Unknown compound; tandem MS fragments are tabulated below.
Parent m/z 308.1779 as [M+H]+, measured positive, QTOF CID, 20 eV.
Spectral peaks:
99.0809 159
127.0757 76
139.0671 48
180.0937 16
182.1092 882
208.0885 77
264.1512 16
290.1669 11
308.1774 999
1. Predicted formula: C16H22FN3O2
2. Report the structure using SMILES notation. CC1OCCCC1C(=O)N1CCN(c2ncccc2F)CC1
3. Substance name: 1-(3-fluoropyridin-2-yl)-4-(2-methyloxane-3-carbonyl)piperazine
